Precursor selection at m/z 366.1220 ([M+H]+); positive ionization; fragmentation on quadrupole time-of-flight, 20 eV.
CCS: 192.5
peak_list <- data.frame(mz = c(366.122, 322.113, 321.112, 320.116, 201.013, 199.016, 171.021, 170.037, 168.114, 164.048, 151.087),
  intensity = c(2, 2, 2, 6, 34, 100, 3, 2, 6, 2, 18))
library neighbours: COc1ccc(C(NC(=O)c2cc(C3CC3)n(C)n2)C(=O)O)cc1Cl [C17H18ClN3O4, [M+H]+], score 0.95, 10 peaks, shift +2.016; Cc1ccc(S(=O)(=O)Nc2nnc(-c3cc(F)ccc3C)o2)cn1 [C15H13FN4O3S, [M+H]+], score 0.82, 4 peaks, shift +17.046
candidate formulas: C17H20ClN3O4 (+1.3 ppm), C15H25ClFN3S2 (-4.2 ppm), C15H19ClF3N3O2 (+8.0 ppm); 105 CHNOPSFCl formulas within 10 ppm
formula: C17H20ClN3O4
groups: carboxylic acid, amide, methoxy, benzene ring, pyrazole, aryl chloride
smiles: COc1ccc(C(NC(=O)c2cc(C(C)C)n(C)n2)C(=O)O)cc1Cl
name: 2-(3-chloro-4-methoxyphenyl)-2-{[1-methyl-5-(propan-2-yl)-1H-pyrazol-3-yl]formamido}acetic acid
